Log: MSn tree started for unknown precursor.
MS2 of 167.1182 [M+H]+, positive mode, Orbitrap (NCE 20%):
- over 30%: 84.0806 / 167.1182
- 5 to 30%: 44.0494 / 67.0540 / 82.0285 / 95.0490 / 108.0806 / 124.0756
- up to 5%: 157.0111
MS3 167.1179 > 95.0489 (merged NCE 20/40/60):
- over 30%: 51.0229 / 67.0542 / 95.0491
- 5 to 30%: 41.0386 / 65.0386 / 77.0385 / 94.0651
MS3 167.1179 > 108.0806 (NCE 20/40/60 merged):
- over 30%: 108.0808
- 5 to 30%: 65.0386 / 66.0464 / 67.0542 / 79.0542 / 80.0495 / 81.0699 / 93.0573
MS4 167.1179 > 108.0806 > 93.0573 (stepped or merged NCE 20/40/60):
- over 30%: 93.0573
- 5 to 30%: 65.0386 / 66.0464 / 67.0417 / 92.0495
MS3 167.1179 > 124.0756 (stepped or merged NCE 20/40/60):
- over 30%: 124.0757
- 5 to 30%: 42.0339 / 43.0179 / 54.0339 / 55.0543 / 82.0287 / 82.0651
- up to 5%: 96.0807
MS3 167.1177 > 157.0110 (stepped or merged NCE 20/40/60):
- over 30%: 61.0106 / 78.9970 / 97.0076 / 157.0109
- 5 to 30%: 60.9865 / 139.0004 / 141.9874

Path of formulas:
C9H15N2O+ -(C3H8N2)-> C6H7O+
C9H15N2O+ -(C2H5NO)-> C7H10N+ -(CH3)-> C6H7N+
C9H15N2O+ -(C2H5N)-> C7H10NO+
What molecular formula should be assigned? C9H14N2O. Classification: Amines. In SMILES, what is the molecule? Cc1cc(C2CCCN2C)on1.
